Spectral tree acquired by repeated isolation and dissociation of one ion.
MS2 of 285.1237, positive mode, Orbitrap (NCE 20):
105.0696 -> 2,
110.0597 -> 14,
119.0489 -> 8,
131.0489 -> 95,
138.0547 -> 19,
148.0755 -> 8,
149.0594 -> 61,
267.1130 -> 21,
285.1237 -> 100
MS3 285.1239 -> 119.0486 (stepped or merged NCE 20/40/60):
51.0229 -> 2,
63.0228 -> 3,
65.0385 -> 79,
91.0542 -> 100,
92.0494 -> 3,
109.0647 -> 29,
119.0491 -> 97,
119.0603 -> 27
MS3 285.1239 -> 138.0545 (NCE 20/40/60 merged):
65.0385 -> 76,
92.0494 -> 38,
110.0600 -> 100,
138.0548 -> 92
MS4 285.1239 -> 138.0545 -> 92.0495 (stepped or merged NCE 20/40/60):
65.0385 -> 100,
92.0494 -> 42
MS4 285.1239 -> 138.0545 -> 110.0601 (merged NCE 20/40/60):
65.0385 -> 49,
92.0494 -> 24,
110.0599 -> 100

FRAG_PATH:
C16H17N2O3+ -(C8H10N2O2)-> C8H7O+
{"adduct": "[M+H]+", "formula": "C16H16N2O3", "smiles": "Cc1cccc(C(=O)NCCc2ccc(C(=O)O)cc2)n1"}
